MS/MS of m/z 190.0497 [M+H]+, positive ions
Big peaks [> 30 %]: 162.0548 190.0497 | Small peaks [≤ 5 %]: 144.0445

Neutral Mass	189.0426
Candidate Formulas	C8H9F2NS (+0.2 ppm), C10H7NO3 (-0.9 ppm), C5H8ClN5O (+3.6 ppm)
Formula	C10H7NO3
Precursor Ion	C10H8NO3+
Np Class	Alkaloids > Anthranilic acid alkaloids
Name	kynurenic acid
Smiles	O=C(O)c1cc(=O)c2ccccc2[nH]1
Main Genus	Homo
Instrument	Orbitrap ID-X
Collision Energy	NCE 20
